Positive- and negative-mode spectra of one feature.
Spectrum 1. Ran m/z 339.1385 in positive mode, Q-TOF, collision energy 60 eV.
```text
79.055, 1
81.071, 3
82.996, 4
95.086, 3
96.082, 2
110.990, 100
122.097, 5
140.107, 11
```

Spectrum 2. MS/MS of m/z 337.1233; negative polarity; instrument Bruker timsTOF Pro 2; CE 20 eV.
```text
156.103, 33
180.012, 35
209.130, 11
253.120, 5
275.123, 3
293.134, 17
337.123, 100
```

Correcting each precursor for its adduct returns 338.1312 from 339.1385 as [M+H]+; 338.1306 from 337.1233 as [M-H]-.
Molecular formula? C16H22N2O4S. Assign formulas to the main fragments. from the [M+H]+ precursor, 140.107 C8H14NO+; 122.097 C8H12N+; 110.990 C5H3OS+; 82.996 C4H3S+; 81.071 C6H9+. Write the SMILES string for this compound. CC(NC(=O)c1cccs1)C(=O)N1CCCCC1CCC(=O)O.
